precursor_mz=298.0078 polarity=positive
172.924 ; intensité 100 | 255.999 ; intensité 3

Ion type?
[M+H-NH3]+
From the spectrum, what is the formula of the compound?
C12H15BrN2O3
Major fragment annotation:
172.924 C5H2BrO2+
List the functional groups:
amide, piperidine, furan, aryl bromide
SMILES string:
NC(=O)CC1CCCCN1C(=O)c1ccoc1Br
What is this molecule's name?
2-[1-(2-bromofuran-3-carbonyl)piperidin-2-yl]acetamide
Instrument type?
Bruker timsTOF Pro 2
Which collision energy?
40 eV
CCS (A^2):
157.5
